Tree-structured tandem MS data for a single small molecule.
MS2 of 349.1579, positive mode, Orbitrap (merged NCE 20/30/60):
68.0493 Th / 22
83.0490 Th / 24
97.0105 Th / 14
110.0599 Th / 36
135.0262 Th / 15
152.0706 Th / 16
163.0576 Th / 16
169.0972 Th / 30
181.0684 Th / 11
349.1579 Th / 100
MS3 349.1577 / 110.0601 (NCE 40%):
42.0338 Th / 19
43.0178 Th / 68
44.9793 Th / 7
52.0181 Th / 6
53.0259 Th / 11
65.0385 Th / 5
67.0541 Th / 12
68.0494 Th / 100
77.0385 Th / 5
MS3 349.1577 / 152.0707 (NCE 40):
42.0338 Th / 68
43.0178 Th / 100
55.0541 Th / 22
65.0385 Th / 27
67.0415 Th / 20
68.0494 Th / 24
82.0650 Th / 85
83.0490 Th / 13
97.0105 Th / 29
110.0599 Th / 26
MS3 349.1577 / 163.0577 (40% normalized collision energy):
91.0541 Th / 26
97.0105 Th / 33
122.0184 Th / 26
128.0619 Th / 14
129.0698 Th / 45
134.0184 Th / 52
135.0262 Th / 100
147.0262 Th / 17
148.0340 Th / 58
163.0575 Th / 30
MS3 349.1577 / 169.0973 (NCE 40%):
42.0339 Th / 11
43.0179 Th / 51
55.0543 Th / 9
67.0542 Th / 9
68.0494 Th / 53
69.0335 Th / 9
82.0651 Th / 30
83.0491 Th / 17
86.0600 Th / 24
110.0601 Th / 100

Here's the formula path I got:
C18H25N2O3S+, minus C12H17NO2S gives C6H8NO+
C18H25N2O3S+, minus C10H15NOS gives C8H10NO2+
C18H25N2O3S+, minus C8H14N2O3 gives C10H11S+
C18H25N2O3S+, minus C10H12OS gives C8H13N2O2+
{"adduct": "[M+H]+", "formula": "C18H24N2O3S", "smiles": "Cc1noc(C)c1CCC(=O)NCC1(c2ccsc2)CCOCC1"}
